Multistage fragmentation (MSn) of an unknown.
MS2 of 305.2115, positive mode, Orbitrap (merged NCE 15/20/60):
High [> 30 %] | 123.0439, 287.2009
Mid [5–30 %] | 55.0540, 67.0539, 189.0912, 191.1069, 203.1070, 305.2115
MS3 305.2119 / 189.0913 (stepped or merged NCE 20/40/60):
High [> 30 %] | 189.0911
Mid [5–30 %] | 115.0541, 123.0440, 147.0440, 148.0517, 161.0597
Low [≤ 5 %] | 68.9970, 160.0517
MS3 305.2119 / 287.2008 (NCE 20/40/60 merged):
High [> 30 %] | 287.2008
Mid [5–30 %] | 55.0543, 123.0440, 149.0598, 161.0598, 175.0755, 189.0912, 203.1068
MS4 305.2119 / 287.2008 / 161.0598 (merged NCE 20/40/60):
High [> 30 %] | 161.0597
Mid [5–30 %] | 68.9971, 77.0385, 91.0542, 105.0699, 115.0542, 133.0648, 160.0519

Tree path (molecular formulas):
C19H29O3+, minus C7H16O gives C12H13O2+
C19H29O3+, minus H2O gives C19H27O2+, minus C9H18 gives C10H9O2+
Question: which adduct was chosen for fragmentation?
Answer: [M+H-H2O]+
Question: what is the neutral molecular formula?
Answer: C19H30O4
Question: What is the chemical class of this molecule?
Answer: Fatty alcohols
Question: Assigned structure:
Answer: CC(O)CCCCCCCCCC(=O)Cc1cc(O)cc(O)c1
Question: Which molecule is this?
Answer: 1-(3,5-dihydroxyphenyl)-12-hydroxytridecan-2-one
